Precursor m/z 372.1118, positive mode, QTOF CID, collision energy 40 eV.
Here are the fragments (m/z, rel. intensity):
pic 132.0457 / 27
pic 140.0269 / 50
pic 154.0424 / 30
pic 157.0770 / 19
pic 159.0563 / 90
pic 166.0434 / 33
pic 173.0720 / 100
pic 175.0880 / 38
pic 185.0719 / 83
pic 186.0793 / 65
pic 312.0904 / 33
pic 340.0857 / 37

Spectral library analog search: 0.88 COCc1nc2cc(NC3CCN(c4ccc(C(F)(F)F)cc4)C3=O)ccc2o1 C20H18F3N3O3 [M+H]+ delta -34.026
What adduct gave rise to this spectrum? [M+H]+
Write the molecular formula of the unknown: C19H18ClN3O3
Precursor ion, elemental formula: C19H19ClN3O3+
Can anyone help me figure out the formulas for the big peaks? 340.0857 C18H15ClN3O2+; 312.0904 C17H15ClN3O+; 166.0434 C9H9ClN+; 154.0424 C8H9ClN+; 140.0269 C7H7ClN+
What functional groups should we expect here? lactam; methoxy; aniline nitrogen; benzene ring; aryl chloride
Give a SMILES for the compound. COCc1nc2cc(NC3CCN(c4cccc(Cl)c4)C3=O)ccc2o1
